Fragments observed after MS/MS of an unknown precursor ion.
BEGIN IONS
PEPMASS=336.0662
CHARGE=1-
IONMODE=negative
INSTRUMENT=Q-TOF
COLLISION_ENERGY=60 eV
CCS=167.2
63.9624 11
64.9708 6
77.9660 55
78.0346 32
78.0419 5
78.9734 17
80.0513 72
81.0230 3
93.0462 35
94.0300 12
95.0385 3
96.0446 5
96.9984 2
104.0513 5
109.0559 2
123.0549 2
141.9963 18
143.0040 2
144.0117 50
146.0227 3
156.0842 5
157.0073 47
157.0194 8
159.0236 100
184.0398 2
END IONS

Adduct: [M-H]-
Formula: C14H15N3O5S
Smiles: Cn1cc(S(=O)(=O)NCc2ccc(C(=O)O)cc2)cc1C(N)=O
